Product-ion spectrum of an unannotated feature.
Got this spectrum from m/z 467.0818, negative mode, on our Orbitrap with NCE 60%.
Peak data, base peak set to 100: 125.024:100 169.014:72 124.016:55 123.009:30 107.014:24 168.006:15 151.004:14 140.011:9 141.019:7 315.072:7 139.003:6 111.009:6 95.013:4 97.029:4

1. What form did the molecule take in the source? [M-H]-
2. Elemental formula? C20H20O13
3. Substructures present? ester; phenol; alcohol; benzene ring
4. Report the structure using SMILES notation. O=C(OCC1OCC(OC(=O)c2cc(O)c(O)c(O)c2)C(O)C1O)c1cc(O)c(O)c(O)c1
5. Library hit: Ginnalin a
6. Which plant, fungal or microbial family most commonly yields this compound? Sapindaceae
